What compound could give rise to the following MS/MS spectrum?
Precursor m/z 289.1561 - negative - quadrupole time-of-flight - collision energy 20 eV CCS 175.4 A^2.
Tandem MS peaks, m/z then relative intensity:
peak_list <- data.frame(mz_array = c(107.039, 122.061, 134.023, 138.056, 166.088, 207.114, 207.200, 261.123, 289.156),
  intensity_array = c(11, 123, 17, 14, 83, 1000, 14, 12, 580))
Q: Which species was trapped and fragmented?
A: [M-H]-
Q: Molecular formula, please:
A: C16H22N2O3
Q: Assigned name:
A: 2-(1-cyclobutyl-N-ethylformamido)-N-(3-methoxyphenyl)acetamide
Q: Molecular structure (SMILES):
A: CCN(CC(=O)Nc1cccc(OC)c1)C(=O)C1CCC1
